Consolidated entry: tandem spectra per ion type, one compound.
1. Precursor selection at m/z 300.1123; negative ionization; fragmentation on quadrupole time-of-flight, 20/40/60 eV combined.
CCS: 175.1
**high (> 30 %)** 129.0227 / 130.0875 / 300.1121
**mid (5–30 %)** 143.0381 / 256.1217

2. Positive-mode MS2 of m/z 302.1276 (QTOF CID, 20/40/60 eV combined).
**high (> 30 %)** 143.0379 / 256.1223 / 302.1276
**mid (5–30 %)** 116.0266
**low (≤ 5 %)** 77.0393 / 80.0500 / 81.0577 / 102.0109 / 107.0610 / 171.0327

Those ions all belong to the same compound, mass 301.1196 from 300.1123 as [M-H]-; 301.1203 from 302.1276 as [M+H]+.
Formula: C13H20ClN3O3
Fragments: from the [M-H]- precursor, 256.1217 C12H19ClN3O-; 143.0381 C6H8ClN2-; 130.0875 C6H12NO2-; 129.0227 C5H6ClN2-
Smiles: n1(CC(=O)NC(CC(C)C)C(=O)O)nc(C)c(Cl)c1C
Name: (2R)-2-[2-(4-chloro-3,5-dimethyl-1H-pyrazol-1-yl)acetamido]-4-methylpentanoic acid
